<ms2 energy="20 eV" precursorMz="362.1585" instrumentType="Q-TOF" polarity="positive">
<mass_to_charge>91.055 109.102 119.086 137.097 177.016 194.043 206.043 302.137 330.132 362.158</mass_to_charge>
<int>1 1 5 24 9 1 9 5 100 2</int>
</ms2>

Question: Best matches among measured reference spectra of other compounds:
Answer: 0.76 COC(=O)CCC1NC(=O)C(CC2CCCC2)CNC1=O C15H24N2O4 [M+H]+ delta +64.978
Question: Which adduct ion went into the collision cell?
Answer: [M+H]+
Question: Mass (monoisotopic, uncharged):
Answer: 361.1501
Question: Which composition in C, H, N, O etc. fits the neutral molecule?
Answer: C17H22F3NO4
Question: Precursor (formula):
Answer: C17H23F3NO4+
Question: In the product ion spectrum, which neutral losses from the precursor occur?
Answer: CH4O (methanol) to 330.132
Question: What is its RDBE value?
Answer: 6
Question: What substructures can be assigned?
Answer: ester, amide, methoxy, furan, trifluoromethyl
Question: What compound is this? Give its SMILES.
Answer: O=C(NCC(CC1CCCC1)C(=O)OC)c1c(C(F)(F)F)coc1C
